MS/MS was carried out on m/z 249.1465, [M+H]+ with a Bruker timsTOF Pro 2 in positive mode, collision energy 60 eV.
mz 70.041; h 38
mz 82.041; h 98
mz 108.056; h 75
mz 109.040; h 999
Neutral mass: 248.1386. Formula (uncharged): C11H16N6O. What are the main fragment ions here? 109.040 C5H5N2O+, 108.056 C5H6N3+, 82.041 C3H4N3+. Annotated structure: Cc1cc(C(=O)NCc2ncnn2C(C)C)[nH]n1.
